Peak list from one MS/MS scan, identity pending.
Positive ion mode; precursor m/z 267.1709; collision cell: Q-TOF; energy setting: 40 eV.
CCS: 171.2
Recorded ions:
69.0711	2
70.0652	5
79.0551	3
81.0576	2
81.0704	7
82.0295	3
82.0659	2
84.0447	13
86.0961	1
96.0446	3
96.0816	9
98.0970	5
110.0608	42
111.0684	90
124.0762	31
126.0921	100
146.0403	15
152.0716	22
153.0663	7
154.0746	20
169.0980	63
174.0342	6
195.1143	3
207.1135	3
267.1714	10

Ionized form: [M+H]+
Top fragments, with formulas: 169.0980 C8H13N2O2+, 126.0921 C7H12NO+, 124.0762 C7H10NO+, 111.0684 C6H9NO+, 110.0608 C6H8NO+
Determine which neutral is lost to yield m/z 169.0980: C6H10O
Predicted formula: C14H22N2O3
Annotated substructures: amide
Record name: rac-N-[(2R,3S)-2-ethyloxolan-3-yl]-4-methyl-2-(propan-2-yl)-1,3-oxazole-5-carboxamide
Putative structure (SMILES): CCC1OCCC1NC(=O)c1oc(C(C)C)nc1C
